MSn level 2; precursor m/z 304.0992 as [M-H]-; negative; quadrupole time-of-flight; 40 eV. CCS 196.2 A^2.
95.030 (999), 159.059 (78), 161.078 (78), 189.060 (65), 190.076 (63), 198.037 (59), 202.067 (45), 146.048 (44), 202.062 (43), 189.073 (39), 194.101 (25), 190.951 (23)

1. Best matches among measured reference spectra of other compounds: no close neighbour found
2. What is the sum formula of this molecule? C16H16FNO4
3. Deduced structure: CCN(C(=O)c1cc(C(=O)O)co1)C(C)c1ccc(F)cc1
